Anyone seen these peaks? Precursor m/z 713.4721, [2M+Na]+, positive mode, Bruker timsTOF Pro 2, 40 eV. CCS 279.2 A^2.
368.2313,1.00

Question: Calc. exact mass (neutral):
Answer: 345.2416
Question: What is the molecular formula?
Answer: C20H31N3O2
Question: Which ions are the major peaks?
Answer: 368.2313 C20H31N3NaO2+
